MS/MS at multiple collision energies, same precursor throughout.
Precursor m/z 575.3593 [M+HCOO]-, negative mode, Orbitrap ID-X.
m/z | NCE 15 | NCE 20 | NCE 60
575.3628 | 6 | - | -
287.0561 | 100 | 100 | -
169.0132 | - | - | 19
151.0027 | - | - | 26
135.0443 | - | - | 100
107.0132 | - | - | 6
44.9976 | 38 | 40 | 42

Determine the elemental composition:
C32H50O6
Biosynthetic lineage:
Terpenoids / Triterpenoids / Fusidane triterpenoids
Annotated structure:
C1CC2(C)C(CCC3(C)C2C(O)CC2=C4C(C)CC(C(OC(C)=O)C(C)(C)O)OC4CC23C)C(C)(C)C1=O
Which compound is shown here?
Alisol F 24-acetate
